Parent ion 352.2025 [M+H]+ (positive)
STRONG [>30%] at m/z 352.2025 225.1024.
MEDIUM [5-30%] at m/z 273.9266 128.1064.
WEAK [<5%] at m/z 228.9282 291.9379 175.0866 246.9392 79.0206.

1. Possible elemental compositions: C13H27ClFN7O (+0.7 ppm), C12H27FN7O2P (+1.2 ppm), C21H25N3O2 (+1.6 ppm), C11H26FN9OS (-3.7 ppm); 16 CHNOPSFCl formulas within 5 ppm
2. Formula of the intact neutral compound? C21H25N3O2
3. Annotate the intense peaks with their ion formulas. 225.1024 C14H13N2O+, 175.0866 C10H11N2O+, 128.1064 C7H14NO+
4. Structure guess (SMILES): Cc1ccc(Cc2ccccn2)cc1NC(=O)N1CCOC2(CCC2)C1
5. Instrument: Orbitrap ID-X
6. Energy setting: NCE 20%
